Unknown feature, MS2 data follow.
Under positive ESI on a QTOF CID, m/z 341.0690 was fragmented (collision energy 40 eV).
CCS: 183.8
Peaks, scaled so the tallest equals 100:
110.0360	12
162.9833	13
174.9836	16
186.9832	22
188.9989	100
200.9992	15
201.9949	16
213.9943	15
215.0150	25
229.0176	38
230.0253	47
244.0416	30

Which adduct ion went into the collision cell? [M+H]+. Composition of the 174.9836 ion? C6H5Cl2N2+. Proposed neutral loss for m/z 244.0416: C3H3N3O. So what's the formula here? C13H14Cl2N6O. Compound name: 1-[4-(3,5-dichloropyridin-2-yl)piperazin-1-yl]-2-(1H-1,2,4-triazol-1-yl)ethan-1-one. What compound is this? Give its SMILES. c1(N2CCN(C(=O)Cn3cncn3)CC2)ncc(Cl)cc1Cl.
